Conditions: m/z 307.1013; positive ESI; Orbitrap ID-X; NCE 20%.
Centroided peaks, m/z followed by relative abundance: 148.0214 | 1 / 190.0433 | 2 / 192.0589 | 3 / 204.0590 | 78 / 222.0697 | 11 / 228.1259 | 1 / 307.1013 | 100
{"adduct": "[M+H]+", "neutral_mass": "306.0939", "candidate_formulas": "C17H14N4S (+0.3 ppm), C12H17F2N2O3P (-1.5 ppm), C6H17ClF2N8S (-4.3 ppm); 25 CHNOPSFCl formulas within 5 ppm", "formula": "C17H14N4S", "fragments": "204.0590 C10H10N3S+, 192.0589 C9H10N3S+", "smiles": "S1CC(c2ccccc2)=Nn2nc(-c3cccc(C)c3)nc21", "name": "2-(3-methylphenyl)-6-phenyl-7H-[1,2,4]triazolo[5,1-b][1,3,4]thiadiazine"}
